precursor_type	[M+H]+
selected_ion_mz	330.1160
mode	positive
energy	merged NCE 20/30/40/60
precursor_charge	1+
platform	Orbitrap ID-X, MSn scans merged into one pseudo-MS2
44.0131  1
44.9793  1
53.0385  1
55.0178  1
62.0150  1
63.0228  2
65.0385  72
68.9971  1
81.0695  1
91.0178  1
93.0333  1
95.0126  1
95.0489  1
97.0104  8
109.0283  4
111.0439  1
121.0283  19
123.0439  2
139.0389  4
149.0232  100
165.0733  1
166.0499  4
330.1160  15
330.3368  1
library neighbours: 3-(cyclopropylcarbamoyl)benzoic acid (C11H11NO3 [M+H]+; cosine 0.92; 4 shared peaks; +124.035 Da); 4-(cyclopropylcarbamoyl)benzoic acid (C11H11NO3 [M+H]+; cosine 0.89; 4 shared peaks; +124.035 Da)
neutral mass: 329.1086
candidate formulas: C10H21ClFN5O2S (-0.4 ppm), C18H19NO3S (+0.5 ppm), C12H20N5O2PS (+3.6 ppm); 28 CHNOPSFCl formulas within 5 ppm
formula: C18H19NO3S
fragments: 149.0232 C8H5O3+; 121.0283 C7H5O2+; 65.0385 C5H5+
smiles: O=C(NCC1(c2ccsc2)CCCC1)c1ccc2c(c1)OCO2
